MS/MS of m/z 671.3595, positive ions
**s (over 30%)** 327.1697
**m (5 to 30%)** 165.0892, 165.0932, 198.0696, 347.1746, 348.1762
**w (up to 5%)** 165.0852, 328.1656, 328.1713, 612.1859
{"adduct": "[2M+Na]+", "neutral_mass": "324.1849", "formula": "C17H25FN2O3", "fragments": "347.1746 C17H25FN2NaO3+", "smiles": "COc1ccc(C(C)NC(=O)N2CCCC(C)(F)C2)c(OC)c1", "instrument": "Bruker timsTOF Pro 2", "collision_energy": "60 eV", "ccs": "241.8"}
